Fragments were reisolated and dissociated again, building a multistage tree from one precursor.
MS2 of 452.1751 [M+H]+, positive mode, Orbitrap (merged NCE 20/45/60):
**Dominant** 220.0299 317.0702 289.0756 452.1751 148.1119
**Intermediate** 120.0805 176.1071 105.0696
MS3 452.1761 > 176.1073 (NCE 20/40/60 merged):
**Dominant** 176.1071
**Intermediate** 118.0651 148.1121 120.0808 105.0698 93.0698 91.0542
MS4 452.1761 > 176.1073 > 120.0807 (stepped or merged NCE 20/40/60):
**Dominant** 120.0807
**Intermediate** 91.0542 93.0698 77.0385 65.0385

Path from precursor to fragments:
C23H26N5O3S+ -(C12H12N4O2S)-> C11H14NO+ -(C3H4O)-> C8H10N+
Chemical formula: C23H25N5O3S
Output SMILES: CCN(C(=O)CSc1nc2cc(OC)c(OC)cc2c2nc(C)nn12)c1cccc(C)c1
